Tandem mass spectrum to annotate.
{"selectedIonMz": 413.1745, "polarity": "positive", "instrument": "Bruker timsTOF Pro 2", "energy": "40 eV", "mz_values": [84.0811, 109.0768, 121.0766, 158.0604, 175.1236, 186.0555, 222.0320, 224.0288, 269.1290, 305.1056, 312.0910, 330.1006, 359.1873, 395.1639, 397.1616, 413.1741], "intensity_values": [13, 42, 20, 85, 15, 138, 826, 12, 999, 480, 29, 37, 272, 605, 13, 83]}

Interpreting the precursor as [M+H]+ gives M = 413.1745 - 1.0073, i.e. 412.1672 Da.
Q: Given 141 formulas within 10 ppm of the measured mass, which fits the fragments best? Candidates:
C17H22F2N6O4 +0.4 ppm, 91%
C22H25ClN4O2 +1.5 ppm, 91%
C21H25N4O3P +1.9 ppm, 92%
Explained-intensity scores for C22H25ClN4O2 and C21H25N4O3P are indistinguishable; the molecular formula is C22H25ClN4O2 (+1.5 ppm, RDBE 12).
Product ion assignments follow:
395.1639 C22H24ClN4O+, loss of water (H2O)
359.1873 C22H23N4O+, loss of ClH3O
305.1056 C16H18ClN2O2+, loss of C6H8N2
269.1290 C16H17N2O2+, loss of C6H9ClN2
222.0320 C11H9ClNO2+, loss of C11H17N3
186.0555 C11H8NO2+, loss of C11H18ClN3
158.0604 C10H8NO+, loss of C12H18ClN3O
All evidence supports C22H25ClN4O2 with the connectivity Cc1cccc(NCC2CCCN2C(=O)c2ccc(Cl)c(N3CCCC3=O)c2)n1.
